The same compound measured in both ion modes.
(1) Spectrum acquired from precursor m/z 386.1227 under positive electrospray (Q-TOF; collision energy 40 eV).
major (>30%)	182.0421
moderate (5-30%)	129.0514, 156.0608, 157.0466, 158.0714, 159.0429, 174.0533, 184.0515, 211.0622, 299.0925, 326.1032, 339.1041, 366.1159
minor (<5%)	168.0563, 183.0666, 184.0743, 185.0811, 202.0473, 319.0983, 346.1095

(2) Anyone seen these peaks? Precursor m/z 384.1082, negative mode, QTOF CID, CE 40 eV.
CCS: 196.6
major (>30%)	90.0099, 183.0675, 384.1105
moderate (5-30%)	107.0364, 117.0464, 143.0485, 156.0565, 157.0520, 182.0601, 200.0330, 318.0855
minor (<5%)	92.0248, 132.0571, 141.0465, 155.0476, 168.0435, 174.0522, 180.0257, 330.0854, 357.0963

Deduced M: 385.1154 from 386.1227 as [M+H]+; 385.1155 from 384.1082 as [M-H]-.
Formula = C19H14F3N5O
Fragments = from the [M-H]- precursor, 200.0330 C9H5F3NO-, 183.0675 C10H7N4-, 156.0565 C9H6N3-, 107.0364 C4H3N4-, 90.0099 C4N3-
Smiles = Cc1cc(NC(=O)c2ccc(-n3ncc(C#N)c3N)cc2)cc(C(F)(F)F)c1
